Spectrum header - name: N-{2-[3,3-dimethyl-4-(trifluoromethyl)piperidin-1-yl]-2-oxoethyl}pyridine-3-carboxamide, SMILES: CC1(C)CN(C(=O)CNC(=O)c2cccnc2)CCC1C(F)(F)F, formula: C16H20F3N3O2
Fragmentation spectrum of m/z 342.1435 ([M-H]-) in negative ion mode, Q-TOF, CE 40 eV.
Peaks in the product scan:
78.0356 = 9
106.0305 = 3
117.0463 = 100 "C7H5N2-"
133.0404 = 18 "C7H5N2O-"
140.0883 = 19 "C8H11FN-"
161.0359 = 97 "C8H5N2O2-"
232.1085 = 3 "C12H14N3O2-"
322.1336 = 4
342.1426 = 4 "C16H19F3N3O2-"
Ion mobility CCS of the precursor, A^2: 174.4
